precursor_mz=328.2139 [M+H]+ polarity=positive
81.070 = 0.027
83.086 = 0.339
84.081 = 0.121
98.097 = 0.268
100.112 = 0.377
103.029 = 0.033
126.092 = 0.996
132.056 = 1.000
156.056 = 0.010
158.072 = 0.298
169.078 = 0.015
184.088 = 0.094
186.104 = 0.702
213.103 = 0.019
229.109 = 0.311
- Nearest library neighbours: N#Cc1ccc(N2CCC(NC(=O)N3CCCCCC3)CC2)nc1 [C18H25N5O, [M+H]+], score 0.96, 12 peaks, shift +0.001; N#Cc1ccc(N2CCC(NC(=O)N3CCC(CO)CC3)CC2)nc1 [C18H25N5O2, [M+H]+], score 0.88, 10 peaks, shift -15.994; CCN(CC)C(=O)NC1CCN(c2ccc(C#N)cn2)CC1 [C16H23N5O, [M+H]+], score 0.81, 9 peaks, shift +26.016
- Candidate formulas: C18H25N5O (+2.2 ppm), C18H33NS2 (+3.6 ppm), C15H31F2NO2S (+6.9 ppm); 17 CHNOPSFCl formulas within 10 ppm
- Predicted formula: C18H25N5O
- Any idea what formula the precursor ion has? C18H26N5O+
- Fragment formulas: 186.104 C11H12N3+; 132.056 C7H6N3+; 126.092 C7H12NO+; 100.112 C6H14N+; 83.086 C6H11+
- Deduced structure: N(C(=O)N1CCCC(C)C1)C1CCN(c2ccc(C#N)cn2)CC1
- Instrument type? Bruker timsTOF Pro 2
- Collision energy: 40 eV
- Collision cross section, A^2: 185.8
